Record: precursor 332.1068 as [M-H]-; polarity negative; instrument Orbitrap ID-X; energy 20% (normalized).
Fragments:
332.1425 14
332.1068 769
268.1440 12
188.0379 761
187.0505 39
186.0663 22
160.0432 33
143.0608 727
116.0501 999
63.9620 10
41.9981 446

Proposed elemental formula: C16H19N3O3S. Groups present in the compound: amide; benzene ring; pyrazole. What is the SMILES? O=C(NCC1CCCS(=O)(=O)C1)c1ccnn1-c1ccccc1.
